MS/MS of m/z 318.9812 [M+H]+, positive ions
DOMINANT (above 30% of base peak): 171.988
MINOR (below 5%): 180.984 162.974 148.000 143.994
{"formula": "C9H10N4OS4", "precursor_ion": "C9H11N4OS4+", "fragments": "171.988 C6H6NOS2+; 143.994 C5H6NS2+", "smiles": "CSc1nnc(NC(=O)CSc2nc(C)cs2)s1", "instrument": "Orbitrap ID-X", "collision_energy": "NCE 20"}
